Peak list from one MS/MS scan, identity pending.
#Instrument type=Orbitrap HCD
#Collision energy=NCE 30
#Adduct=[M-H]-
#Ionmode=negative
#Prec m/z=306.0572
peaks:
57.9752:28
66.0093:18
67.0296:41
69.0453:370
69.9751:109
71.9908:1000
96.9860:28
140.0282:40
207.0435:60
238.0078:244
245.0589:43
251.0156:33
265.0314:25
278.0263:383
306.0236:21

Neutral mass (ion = [M-H]-): 306.0572 + 1.0073 = 307.0645 Da.
Candidates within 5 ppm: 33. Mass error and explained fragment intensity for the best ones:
C11H10FN7OS -2.2 ppm, 89%
C8H19FNO6PS -3.2 ppm, 81%
C13H14ClN5S -4.5 ppm, 100%
We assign C13H14ClN5S, which fits the MS/MS peaks best (-4.5 ppm; RDBE = 9).
Product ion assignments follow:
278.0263 C11H9ClN5S-, loss of ethylene (C2H4)
251.0156 C10H8ClN4S-, loss of C3H5N
238.0078 C9H7ClN4S-, loss of C4H6N
207.0435 C9H8ClN4-, loss of C4H5NS
140.0282 C5H6N3S-, loss of C8H7ClN2
71.9908 C2H2NS-, loss of C11H11ClN4
69.9751 C2NS-, loss of C11H13ClN4
Product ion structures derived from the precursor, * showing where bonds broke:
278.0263 *n1c(CNc2ccc(Cl)cc2)nnc1SCC#N
238.0078 *Sc1nnc(CNc2ccc(Cl)cc2)n1*
207.0435 *c1nnc(CNc2ccc(Cl)cc2)n1*
71.9908 *SCC#N
Result: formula C13H14ClN5S, SMILES CCn1c(CNc2ccc(Cl)cc2)nnc1SCC#N
